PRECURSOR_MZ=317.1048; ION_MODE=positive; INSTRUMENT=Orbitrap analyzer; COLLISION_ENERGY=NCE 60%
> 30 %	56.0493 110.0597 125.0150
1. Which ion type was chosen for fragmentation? [M+H]+
2. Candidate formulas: C7H15ClF2N8O2 (+0.2 ppm), C17H17ClN2O2 (-1.1 ppm), C15H13FN4O3 (+1.1 ppm), C13H18FN2O4P (-4.1 ppm); 27 CHNOPSFCl formulas within 5 ppm
3. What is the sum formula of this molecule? C17H17ClN2O2
4. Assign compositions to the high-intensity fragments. 125.0150 C7H6Cl+, 110.0597 C6H8NO+, 56.0493 C3H6N+
5. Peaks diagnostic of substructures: 125.0150 = chlorobenzyl
6. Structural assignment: Cc1cc(OC2CN(C(=O)Cc3ccc(Cl)cc3)C2)ccn1
